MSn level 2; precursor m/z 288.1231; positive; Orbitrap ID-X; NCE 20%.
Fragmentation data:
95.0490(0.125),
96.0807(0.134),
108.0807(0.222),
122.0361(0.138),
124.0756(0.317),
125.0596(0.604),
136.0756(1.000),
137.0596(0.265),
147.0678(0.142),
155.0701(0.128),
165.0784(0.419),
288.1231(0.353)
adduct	[M+H-H2O]+
candidate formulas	C12H15F4N5 (+0.1 ppm), C16H19NO5 (+0.2 ppm), C9H22ClF2N5S (+3.7 ppm), C11H19F4NO4 (+4.5 ppm); 16 CHNOPSFCl formulas within 5 ppm
formula	C16H19NO5
groups	amide, alcohol, methoxy, benzene ring, furan
smiles	COc1ccccc1OCC(=O)NCC(C)(O)c1ccco1
